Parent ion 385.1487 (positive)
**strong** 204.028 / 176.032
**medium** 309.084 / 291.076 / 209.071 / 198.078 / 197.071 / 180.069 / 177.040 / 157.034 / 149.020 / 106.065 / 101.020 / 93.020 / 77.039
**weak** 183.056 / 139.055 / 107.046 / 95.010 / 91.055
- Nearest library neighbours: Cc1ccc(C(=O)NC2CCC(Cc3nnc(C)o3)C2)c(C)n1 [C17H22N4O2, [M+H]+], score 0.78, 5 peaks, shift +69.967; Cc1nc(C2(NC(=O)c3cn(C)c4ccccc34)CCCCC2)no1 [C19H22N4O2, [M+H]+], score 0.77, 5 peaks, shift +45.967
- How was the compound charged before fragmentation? [M+NH4]+
- Neutral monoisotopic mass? 367.1144
- Which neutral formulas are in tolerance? C17H16F3N3O3 (+1.4 ppm), C9H20F3N5O5S (+3.1 ppm), C15H15F6N3O (+8.0 ppm), C15H24F2NO3PS (-9.2 ppm); 107 CHNOPSFCl formulas within 10 ppm
- Determine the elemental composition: C17H16F3N3O3
- Which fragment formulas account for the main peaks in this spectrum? 309.084 C15H12F3N2O2+; 209.071 C13H9N2O+; 204.028 C8H5F3NO2+; 198.078 C12H10N2O+; 197.071 C12H9N2O+; 176.032 C7H5F3NO+; 106.065 C7H8N+; 101.020 C2H4F3O+
- Equivalents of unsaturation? 10
- Compound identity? N-[2-methyl-5-(methylcarbamoyl)phenyl]-2-(2,2,2-trifluoroethoxy)pyridine-4-carboxamide
- Deduced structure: C(F)(F)(F)COc1cc(C(=O)Nc2cc(C(=O)NC)ccc2C)ccn1
- Instrument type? Bruker timsTOF Pro 2
- CE: 60 eV
- Collision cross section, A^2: 266.2
